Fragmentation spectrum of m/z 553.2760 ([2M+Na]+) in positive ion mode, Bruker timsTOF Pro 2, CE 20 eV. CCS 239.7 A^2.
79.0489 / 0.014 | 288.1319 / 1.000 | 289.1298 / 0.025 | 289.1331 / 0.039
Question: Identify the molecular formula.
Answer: C13H19N3O3
Question: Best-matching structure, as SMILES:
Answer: CC(C)(C)n1cc(C(=O)N2CCCC2C(=O)O)cn1
